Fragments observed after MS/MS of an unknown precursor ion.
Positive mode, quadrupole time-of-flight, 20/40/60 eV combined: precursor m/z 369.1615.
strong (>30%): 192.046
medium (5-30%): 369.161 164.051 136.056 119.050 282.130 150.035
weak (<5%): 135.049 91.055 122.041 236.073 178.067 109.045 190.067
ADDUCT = [M+H]+
NEUTRAL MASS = 368.1536
PRECURSOR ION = C21H22FN2O3+
FRAGMENTS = 282.130 C18H17FNO+; 192.046 C10H7FNO2+; 164.051 C9H7FNO+; 150.035 C8H5FNO+; 136.056 C8H7FN+
DIAGNOSTIC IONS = 91.055 = benzyl/tropylium
FORMULA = C21H21FN2O3
RDBE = 12
GROUPS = amide; lactam; benzene ring; morpholine; aryl fluoride
SMILES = Cc1ccccc1C1CN(C(=O)c2cc3c(cc2F)NC(=O)CC3)CCO1
